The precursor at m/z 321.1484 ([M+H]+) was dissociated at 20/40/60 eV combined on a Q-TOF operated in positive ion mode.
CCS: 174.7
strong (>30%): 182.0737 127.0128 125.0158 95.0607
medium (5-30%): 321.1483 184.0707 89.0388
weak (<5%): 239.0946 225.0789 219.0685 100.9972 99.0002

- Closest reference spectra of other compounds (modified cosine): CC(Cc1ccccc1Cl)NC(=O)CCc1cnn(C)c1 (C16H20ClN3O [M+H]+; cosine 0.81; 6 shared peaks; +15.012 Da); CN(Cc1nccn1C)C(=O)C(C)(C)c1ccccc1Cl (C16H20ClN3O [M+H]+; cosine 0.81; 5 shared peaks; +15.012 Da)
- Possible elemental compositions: C13H21F5O3 (+0.1 ppm), C16H21ClN4O (+2.3 ppm), C9H23F2N4O4P (-4.3 ppm), C10H23ClF2N4O3 (-4.8 ppm); 43 CHNOPSFCl formulas within 10 ppm
- Molecular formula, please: C16H21ClN4O
- Do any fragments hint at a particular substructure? 125.0158 = chlorobenzyl
- How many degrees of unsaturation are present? 8
- Annotated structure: c1cccc(CN(CC)CC(=O)NCc2cnn(C)c2)c1Cl
